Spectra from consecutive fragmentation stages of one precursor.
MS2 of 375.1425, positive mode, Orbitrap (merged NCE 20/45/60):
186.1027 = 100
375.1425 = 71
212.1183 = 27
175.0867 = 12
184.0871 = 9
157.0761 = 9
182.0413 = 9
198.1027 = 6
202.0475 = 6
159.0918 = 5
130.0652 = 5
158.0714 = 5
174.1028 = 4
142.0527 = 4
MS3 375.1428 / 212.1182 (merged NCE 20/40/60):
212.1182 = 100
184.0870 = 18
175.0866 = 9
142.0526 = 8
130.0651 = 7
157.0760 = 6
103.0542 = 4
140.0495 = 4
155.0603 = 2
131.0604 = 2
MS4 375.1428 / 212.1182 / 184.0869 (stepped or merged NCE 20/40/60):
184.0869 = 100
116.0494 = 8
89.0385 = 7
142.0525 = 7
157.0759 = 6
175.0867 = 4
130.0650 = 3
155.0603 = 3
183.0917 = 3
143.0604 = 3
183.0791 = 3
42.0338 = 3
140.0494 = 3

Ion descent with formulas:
C19H18F3N4O+, minus C6H4F3NO gives C13H14N3+, minus C2H4 gives C11H10N3+
{"adduct": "[M+H]+", "formula": "C19H17F3N4O", "smiles": "N#Cc1cc2c(nc1N1CC(Oc3ccnc(C(F)(F)F)c3)C1)CCCC2"}
